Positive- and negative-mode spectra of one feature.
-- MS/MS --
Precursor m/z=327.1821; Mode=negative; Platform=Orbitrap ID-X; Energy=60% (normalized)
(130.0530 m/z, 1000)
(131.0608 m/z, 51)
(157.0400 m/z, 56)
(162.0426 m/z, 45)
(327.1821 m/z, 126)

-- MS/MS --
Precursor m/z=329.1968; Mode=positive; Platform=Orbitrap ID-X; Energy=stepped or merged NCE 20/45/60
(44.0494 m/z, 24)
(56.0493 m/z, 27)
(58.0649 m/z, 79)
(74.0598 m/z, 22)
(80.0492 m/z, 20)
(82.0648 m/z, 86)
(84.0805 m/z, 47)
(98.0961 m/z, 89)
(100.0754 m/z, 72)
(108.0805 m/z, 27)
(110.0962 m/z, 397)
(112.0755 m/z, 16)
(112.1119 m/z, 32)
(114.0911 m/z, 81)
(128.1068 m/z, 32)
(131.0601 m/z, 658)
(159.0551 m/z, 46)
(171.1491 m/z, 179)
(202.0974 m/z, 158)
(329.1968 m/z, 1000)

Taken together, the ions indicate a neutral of 328.1894 from 327.1821 as [M-H]-, 328.1895 from 329.1968 as [M+H]+.
formula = C18H24N4O2
fragments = from the [M-H]- precursor, 157.0400 C9H5N2O-, 131.0608 C8H7N2-, 130.0530 C8H6N2-
smiles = CCN1CCC2OCCN(C(=O)Cc3ccc4cn[nH]c4c3)C2C1
